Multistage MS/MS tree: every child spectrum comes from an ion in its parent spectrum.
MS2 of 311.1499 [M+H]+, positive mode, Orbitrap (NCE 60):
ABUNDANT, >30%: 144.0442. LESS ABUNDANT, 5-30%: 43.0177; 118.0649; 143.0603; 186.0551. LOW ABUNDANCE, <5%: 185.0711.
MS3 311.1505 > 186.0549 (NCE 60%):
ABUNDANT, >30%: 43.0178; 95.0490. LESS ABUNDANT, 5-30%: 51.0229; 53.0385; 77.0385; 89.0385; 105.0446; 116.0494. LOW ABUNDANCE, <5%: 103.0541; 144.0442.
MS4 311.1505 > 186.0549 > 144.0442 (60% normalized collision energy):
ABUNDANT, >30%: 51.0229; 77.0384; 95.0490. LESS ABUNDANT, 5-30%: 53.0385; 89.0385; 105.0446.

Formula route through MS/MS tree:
C17H19N4O2+ -(C6H11N3)-> C11H8NO2+ -(C2H2O)-> C9H6NO+
Question: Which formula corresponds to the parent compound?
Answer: C17H18N4O2
Question: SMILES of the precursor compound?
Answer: C(CCn1ccnc1)NC(=O)c1c(-c2ccccc2)noc1C
